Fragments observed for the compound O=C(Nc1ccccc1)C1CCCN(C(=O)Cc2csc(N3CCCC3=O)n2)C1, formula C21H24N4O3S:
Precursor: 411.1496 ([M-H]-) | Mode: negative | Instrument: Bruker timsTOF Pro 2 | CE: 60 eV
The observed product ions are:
>30%: 92.0514 [C6H6N-]
5-30%: 83.0508 [C5H7O-]; 203.1185 [C12H15N2O-]
<5%: 110.0629
CCS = 192.0
